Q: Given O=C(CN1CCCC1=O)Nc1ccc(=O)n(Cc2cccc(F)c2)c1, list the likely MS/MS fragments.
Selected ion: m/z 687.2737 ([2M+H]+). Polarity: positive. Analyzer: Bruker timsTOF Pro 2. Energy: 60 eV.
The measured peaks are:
medium [5-30%]: 70.065, 126.054, 219.093, 344.140
strong [30-100%]: 98.059, 109.045
CCS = 274.1
